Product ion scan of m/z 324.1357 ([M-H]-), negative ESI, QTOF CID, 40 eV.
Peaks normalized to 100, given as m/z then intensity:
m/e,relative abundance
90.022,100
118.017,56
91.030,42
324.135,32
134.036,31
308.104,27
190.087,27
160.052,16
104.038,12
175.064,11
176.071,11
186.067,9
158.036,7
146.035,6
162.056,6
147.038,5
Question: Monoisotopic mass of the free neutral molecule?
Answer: 325.1426
Question: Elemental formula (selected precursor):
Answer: C18H18N3O3-
Question: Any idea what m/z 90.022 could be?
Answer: C5H2N2-
Question: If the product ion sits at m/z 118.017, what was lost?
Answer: C12H16NO2
Question: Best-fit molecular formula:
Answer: C18H19N3O3
Question: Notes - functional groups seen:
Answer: amide; methoxy; nitrile; benzene ring; pyrrolidine
Question: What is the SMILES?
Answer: COc1cc(OC)cc(C2CCN(C(=O)c3cc(C#N)c[nH]3)C2)c1
